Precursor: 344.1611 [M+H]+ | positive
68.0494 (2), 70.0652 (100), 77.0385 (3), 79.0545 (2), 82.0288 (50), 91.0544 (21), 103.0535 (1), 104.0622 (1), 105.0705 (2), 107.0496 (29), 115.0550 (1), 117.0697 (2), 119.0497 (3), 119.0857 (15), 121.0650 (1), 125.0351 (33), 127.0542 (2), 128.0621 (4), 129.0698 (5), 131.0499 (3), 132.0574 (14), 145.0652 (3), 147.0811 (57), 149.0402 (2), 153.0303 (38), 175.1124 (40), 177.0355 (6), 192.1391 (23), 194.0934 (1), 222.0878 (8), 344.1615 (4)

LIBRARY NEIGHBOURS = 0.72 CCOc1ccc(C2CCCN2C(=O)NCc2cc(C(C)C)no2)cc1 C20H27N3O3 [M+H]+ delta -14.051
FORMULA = C18H21N3O4
FRAGMENTS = 175.1124 C12H15O+, 153.0303 C6H5N2O3+, 147.0811 C10H11O+, 82.0288 C4H4NO+, 70.0652 C4H8N+
DIAGNOSTIC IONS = 91.0544 = benzyl/tropylium, 70.0652 = pyrrolinium (proline/pyrrolidine immonium)
RDBE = 10
GROUPS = amide, benzene ring, pyrrolidine, pyrimidine
SMILES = CCOc1ccc(C2CCCN2C(=O)Cn2ccc(=O)[nH]c2=O)cc1
INSTRUMENT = Bruker timsTOF Pro 2
COLLISION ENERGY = 20/40/60 eV combined
CCS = 178.2
